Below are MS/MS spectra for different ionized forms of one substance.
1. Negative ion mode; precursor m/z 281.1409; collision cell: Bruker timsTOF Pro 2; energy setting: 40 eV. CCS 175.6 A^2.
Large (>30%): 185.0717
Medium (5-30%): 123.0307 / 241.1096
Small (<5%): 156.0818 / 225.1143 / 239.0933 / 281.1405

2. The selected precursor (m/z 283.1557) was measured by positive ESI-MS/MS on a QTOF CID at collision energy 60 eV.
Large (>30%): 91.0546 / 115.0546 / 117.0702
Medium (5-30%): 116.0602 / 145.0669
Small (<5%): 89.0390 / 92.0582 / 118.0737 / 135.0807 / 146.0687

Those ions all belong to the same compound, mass 282.1482 from 281.1409 as [M-H]-, 282.1484 from 283.1557 as [M+H]+.
{"formula": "C16H18N4O", "fragments": "from the [M+H]+ precursor, 145.0669 C10H9O+; 117.0702 C9H9+; 115.0546 C9H7+; 91.0546 C7H7+", "smiles": "Cc1nnc(NC(=O)c2ccc3c(c2)CCC3)n1C1CC1"}
